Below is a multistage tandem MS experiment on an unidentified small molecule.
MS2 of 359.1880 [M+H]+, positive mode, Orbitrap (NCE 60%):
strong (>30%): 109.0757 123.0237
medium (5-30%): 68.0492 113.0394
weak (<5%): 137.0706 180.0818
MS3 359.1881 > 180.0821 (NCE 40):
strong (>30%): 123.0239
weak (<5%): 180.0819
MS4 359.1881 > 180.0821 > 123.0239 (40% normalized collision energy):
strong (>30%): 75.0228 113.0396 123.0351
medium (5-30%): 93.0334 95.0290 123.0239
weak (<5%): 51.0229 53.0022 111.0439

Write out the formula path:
C19H24FN4O2+ -(C9H13N3O)-> C10H11FNO+ -(C3H7N)-> C7H4FO+
Formula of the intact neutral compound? C19H23FN4O2. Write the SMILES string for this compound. [nH]1nc(C)c(CC(=O)N2CCCN(C(=O)c3ccc(F)cc3)CC2)c1C. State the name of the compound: 2-(3,5-dimethyl-1H-pyrazol-4-yl)-1-[4-(4-fluorobenzoyl)-1,4-diazepan-1-yl]ethan-1-one.
